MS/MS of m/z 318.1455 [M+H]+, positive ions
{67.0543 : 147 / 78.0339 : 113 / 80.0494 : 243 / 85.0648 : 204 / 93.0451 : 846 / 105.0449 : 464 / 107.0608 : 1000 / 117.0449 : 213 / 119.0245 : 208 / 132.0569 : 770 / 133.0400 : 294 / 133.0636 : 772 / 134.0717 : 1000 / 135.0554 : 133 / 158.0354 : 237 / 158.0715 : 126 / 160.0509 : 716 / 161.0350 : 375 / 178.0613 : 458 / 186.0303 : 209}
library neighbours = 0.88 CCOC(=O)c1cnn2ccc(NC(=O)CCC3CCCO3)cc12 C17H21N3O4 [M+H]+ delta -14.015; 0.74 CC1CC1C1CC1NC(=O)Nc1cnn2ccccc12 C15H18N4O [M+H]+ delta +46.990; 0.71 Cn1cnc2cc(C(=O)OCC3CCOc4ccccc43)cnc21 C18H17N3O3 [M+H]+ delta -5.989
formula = C16H19N3O4
smiles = CCOC(=O)c1cnn2ccc(NC(=O)C3CCCCO3)cc12
instrument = Bruker timsTOF Pro 2
collision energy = 60 eV
ccs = 182.0
